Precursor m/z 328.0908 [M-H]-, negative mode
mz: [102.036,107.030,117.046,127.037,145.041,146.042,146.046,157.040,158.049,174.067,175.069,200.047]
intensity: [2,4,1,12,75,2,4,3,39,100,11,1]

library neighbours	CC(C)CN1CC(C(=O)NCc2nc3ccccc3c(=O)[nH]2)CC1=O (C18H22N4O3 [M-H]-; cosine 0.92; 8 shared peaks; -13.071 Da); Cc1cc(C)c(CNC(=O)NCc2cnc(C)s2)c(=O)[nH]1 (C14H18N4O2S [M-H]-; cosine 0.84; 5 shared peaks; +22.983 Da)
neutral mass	329.0976
candidate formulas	C19H17ClFNO (-0.6 ppm), C12H16F5N3S (-1.3 ppm), C17H13F2N3O2 (+1.5 ppm); 61 CHNOPSFCl formulas within 10 ppm
formula	C17H13F2N3O2
precursor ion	C17H12F2N3O2-
fragments	174.067 C9H8N3O-, 158.049 C9H6N2O-, 145.041 C8H5N2O-
smiles	O=C(Cc1ccc(F)c(F)c1)NCc1nc2ccccc2c(=O)[nH]1
instrument	Bruker timsTOF Pro 2
collision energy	60 eV
ccs	177.3
